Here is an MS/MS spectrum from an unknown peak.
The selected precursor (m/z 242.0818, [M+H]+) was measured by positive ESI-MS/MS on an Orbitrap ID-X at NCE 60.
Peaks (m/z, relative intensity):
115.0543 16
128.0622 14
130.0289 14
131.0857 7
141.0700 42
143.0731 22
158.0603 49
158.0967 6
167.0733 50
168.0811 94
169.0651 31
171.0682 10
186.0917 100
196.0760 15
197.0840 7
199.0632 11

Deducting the [M+H]+ adduct from the precursor gives 242.0818 - 1.0073 = 241.0745 Da.
8 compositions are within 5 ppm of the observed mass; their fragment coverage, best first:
C14H11NO3 +2.6 ppm, 100%
C6H13ClFN5O2 +1.4 ppm, 52%
C7H17ClN3O2P -0.7 ppm, 32%
C12H13F2NS +3.5 ppm, 22%
Unlike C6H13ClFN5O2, C14H11NO3 can explain m/z 168.0811, namely as C12H10N+.
Selected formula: C14H11NO3 (error +2.6 ppm, RDBE 10).
Product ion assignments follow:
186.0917 C12H12NO+, loss of C2O2
168.0811 C12H10N+, loss of C2H2O3
167.0733 C12H9N+, loss of C2H3O3
158.0603 C10H8NO+, loss of C4H4O2
141.0700 C11H9+, loss of C3H3NO3
Substructures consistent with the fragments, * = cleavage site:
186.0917 *C1=C(c2ccccc2*)NC(=O)C1(C)C
The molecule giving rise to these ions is CC1(C)C(=O)NC2=C1C(=O)C(=O)c1ccccc12 (C14H11NO3).
